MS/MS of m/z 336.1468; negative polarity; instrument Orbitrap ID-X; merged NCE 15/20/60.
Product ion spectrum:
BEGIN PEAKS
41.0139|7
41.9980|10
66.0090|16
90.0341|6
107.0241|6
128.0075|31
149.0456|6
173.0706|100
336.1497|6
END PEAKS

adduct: [M-H]-
neutral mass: 337.1539
fragments: 173.0706 C8H7N5-; 41.9980 CNO-
diagnostic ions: 41.9980 = cyanate
formula: C18H19N5O2
groups: amide; benzene ring; pyrimidine
smiles: Cc1ccc(C(=O)N2CC(Oc3cc(C)nc4ncnn34)C2)c(C)c1
